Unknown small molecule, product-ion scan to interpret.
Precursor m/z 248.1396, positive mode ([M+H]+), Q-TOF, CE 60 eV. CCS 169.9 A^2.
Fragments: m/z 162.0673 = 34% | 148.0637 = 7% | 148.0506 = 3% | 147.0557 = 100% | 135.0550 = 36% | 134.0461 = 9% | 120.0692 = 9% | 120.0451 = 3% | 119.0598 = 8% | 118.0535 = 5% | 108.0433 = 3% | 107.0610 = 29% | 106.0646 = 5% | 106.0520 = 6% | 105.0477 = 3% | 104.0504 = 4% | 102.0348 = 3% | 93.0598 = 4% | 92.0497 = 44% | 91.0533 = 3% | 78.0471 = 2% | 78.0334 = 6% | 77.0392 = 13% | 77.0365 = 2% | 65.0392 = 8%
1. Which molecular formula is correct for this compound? C13H17N3O2
2. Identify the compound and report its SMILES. CC(C)(C)C(=O)NCc1ccc2[nH]c(=O)[nH]c2c1
